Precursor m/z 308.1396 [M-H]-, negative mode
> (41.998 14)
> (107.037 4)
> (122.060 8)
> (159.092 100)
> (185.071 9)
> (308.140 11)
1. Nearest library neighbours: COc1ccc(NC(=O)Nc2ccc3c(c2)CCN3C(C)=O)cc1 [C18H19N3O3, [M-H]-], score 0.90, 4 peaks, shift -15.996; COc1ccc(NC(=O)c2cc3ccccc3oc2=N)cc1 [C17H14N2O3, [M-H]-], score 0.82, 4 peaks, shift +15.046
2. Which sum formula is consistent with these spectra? C18H19N3O2
3. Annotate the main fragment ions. 185.071 C11H9N2O-; 159.092 C10H11N2-; 122.060 C7H8NO-; 107.037 C6H5NO-; 41.998 CNO-
4. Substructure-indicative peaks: 41.998 = cyanate
5. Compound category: Benzenoids > Benzene and substituted derivatives
6. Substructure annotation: methoxy, urea, benzene ring, indole
7. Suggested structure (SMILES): COc1ccccc1NC(=O)NCCc1c[nH]c2ccccc12
8. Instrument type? Orbitrap ID-X
9. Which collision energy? 20% (normalized)
